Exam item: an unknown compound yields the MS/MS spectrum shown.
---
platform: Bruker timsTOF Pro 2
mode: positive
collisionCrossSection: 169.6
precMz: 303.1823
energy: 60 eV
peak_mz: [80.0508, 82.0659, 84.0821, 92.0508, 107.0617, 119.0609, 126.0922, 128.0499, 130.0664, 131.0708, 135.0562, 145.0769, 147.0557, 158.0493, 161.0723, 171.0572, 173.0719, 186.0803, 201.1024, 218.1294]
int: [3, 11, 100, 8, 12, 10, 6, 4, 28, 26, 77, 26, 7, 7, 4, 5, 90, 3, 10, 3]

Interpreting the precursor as [M+H]+ gives M = 303.1823 - 1.0073, i.e. 302.1750 Da.
Entry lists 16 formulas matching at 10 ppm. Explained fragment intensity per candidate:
C16H22N4O2 +2.5 ppm, 100%
C11H23ClN8 +5.3 ppm, 74%
C9H19FN10O +7.6 ppm, 78%
Most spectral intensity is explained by C16H22N4O2; it sits at +2.5 ppm with RDBE 8.
With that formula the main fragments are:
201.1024 C12H13N2O+, loss of C4H10N2O
173.0719 C10H9N2O+, loss of C6H14N2O
145.0769 C9H9N2+, loss of C7H14N2O2
135.0562 C7H7N2O+, loss of C9H16N2O
119.0609 C7H7N2+, loss of C9H16N2O2
107.0617 C6H7N2+, loss of C10H16N2O2
92.0508 C6H6N+, loss of C10H17N3O2
84.0821 C5H10N+, loss of C11H13N3O2; tetrahydropyridinium (piperidine type)
82.0659 C5H8N+, loss of C11H15N3O2
Compound: C(CNC)C(=O)N1CCC(n2c(=O)[nH]c3ccccc32)CC1; Formula: C16H22N4O2
